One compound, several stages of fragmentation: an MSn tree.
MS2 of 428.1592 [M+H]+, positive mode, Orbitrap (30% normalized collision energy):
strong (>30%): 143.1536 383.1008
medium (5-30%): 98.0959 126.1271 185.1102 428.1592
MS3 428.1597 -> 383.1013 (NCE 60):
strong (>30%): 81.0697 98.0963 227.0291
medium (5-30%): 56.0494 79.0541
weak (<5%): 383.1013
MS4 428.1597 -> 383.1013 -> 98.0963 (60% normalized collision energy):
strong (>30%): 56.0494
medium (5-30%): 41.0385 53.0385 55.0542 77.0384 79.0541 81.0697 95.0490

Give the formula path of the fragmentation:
C18H24F6N3S+ -(C2H7N)-> C16H17F6N2S+ -(C10H5F6NS)-> C6H12N+
formula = C18H23F6N3S
smiles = CN(C)C1CCCCC1NC(=S)NCc1cc(C(F)(F)F)cc(C(F)(F)F)c1
